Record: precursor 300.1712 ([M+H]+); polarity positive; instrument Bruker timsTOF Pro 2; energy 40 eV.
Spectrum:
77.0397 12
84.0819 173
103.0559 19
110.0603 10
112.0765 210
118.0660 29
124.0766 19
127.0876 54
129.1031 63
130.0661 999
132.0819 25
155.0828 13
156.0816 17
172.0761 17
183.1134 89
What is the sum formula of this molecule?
C17H21N3O2
Top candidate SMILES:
NC(=O)C1CCCN(C(=O)CCn2ccc3ccccc32)C1
